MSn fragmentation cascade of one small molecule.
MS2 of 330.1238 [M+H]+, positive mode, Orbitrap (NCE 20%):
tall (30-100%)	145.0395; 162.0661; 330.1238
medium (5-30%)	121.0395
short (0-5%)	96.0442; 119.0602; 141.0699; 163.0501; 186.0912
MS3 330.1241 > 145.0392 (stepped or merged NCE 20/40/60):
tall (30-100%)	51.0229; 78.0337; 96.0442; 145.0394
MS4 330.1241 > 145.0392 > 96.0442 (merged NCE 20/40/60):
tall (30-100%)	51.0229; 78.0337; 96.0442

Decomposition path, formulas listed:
C20H16N3O2+ -(C12H11NO)-> C8H5N2O+
1. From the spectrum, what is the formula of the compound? C20H15N3O2
2. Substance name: 2-(NAPHTHALEN-1-YL)-N-[3-(PYRIDIN-2-YL)-1,2-OXAZOL-5-YL]ACETAMIDE
3. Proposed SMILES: O=C(Cc1cccc2ccccc12)Nc1cc(-c2ccccn2)no1
